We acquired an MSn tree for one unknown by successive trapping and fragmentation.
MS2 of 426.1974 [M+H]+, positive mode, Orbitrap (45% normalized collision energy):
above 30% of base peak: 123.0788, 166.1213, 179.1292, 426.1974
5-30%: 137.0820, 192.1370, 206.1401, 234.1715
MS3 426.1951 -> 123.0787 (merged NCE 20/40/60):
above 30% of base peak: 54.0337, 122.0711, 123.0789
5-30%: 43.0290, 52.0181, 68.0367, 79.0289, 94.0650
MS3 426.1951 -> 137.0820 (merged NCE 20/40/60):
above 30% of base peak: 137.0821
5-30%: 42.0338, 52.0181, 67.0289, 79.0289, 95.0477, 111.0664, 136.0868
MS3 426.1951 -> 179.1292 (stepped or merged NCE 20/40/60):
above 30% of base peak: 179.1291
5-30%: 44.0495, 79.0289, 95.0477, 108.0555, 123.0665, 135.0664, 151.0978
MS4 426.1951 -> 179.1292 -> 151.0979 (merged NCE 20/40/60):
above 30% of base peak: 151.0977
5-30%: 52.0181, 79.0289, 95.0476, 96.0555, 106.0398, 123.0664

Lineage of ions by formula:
C22H28N5O2S+ -(C16H19N2O2S)-> C6H9N3+
C22H28N5O2S+ -(C16H19NO2S)-> C6H9N4+
C22H28N5O2S+ -(C13H13NO2S)-> C9H15N4+ -(C2H4)-> C7H11N4+
Formula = C22H27N5O2S
Smiles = CCN(CC)c1ccc(N2CCN(S(=O)(=O)c3ccc4ccccc4c3)CC2)nn1
